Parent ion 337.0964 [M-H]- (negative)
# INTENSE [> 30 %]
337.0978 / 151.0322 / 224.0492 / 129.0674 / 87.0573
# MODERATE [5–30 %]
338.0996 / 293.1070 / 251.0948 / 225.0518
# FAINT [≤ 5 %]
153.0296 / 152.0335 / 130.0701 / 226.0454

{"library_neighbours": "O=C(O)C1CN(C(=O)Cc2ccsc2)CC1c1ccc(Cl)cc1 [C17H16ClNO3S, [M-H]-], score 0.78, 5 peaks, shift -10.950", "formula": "C16H19ClN2O4", "smiles": "CC(=O)N(C)CC(=O)N1CC(C(=O)O)C(c2ccc(Cl)cc2)C1", "instrument": "Bruker timsTOF Pro 2", "collision_energy": "stepped 20/40/60 eV", "ccs": "184.2"}
